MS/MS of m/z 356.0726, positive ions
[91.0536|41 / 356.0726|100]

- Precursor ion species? [M+H]+
- So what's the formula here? C17H14ClN5S
- Exercise: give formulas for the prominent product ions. 91.0536 C7H7+
- Can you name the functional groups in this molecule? aniline nitrogen; thioether; benzene ring; aryl chloride
- Structure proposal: Clc1cccc(N2C=Nn3c(nnc3SCc3ccccc3)C2)c1
- Which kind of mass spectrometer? Orbitrap ID-X
- Energy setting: NCE 20
